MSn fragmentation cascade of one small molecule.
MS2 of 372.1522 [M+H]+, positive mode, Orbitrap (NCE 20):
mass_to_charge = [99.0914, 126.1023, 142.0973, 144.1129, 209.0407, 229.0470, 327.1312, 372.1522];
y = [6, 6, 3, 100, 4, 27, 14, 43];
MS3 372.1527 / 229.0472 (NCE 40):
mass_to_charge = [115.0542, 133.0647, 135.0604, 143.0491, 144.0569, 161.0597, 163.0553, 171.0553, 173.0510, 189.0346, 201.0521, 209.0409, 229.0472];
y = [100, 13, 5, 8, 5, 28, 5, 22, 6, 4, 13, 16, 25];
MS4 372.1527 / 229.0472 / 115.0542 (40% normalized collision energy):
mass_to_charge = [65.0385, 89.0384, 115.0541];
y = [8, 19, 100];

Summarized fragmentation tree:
C17H21F3N3O3+, minus C6H13N3O gives C11H8F3O2+, minus C2HF3O2 gives C9H7+
{"formula": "C17H20F3N3O3", "smiles": "NC(=O)CN1CCN(C(=O)C2CC2c2ccc(OC(F)(F)F)cc2)CC1"}
